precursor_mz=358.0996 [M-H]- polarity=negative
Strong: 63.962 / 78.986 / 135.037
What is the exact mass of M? 359.1070. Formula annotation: C15H22ClN3O3S. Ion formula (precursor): C15H21ClN3O3S-. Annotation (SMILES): CCN1CCN(C(=O)NCCS(=O)(=O)c2ccc(Cl)cc2)CC1. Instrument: Orbitrap ID-X. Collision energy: 60% (normalized).
